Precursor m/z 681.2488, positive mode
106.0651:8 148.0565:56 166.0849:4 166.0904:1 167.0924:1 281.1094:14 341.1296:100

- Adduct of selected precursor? [2M+H]+
- What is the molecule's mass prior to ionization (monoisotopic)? 340.1223
- State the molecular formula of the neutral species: C19H17FN2O3
- Identify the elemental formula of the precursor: C38H35F2N4O6+
- Structural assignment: O=C(O)CCc1ccc(NC(=O)Cc2c[nH]c3ccc(F)cc23)cc1
- Which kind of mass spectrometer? Bruker timsTOF Pro 2
- Energy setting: 20/40/60 eV combined
- CCS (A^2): 254.6
